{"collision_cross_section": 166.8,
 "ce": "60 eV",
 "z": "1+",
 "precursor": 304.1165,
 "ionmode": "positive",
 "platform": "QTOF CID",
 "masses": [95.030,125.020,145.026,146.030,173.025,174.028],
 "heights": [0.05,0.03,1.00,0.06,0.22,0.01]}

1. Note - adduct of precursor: [M+H]+
2. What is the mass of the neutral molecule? 303.1082
3. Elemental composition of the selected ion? C14H17F3NO3+
4. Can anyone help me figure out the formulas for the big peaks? 173.025 C10H5O3+; 145.026 C7H4F3+
5. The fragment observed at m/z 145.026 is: C7H4F3+
6. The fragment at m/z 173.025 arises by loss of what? C4H12F3N
7. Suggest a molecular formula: C14H16F3NO3
8. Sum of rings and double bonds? 6
9. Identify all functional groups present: carboxylic acid, amide, benzene ring, trifluoromethyl
10. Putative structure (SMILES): CC(C)N(CCC(=O)O)C(=O)c1ccc(C(F)(F)F)cc1
